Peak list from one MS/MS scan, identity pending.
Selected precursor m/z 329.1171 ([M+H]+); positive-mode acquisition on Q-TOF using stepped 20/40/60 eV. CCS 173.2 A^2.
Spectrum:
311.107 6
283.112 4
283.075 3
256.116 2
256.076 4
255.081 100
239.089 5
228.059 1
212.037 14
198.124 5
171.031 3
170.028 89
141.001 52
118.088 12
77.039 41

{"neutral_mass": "328.1093", "formula": "C14H20N2O5S", "rdbe": "6", "groups": "ester; amide; sulfonamide; benzene ring", "smiles": "CCOC(=O)C(C)NC(=O)CCNS(=O)(=O)c1ccccc1"}
